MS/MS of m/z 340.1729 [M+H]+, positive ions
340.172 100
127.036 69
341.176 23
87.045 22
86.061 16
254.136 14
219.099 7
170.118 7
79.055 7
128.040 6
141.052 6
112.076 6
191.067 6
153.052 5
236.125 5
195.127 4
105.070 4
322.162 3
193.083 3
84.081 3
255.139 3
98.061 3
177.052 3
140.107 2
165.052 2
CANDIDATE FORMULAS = C18H23F2NO3 (+3.0 ppm), C16H20F3N5 (-4.3 ppm), C11H26N5O5P (-4.5 ppm), C21H22FNO2 (+6.4 ppm); 35 CHNOPSFCl formulas within 10 ppm
FORMULA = C18H23F2NO3
FRAGMENTS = 254.136 C14H18F2NO+, 219.099 C14H13F2+, 127.036 C7H5F2+, 87.045 C4H7O2+, 86.061 C4H8NO+
SMILES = O=C(O)CCCN1C2CCC1CC(O)(Cc1ccc(F)cc1F)C2
NAME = 4-{3-[(2,4-difluorophenyl)methyl]-3-hydroxy-8-azabicyclo[3.2.1]octan-8-yl}butanoic acid
INSTRUMENT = Bruker timsTOF Pro 2
COLLISION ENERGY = 40 eV
CCS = 175.2
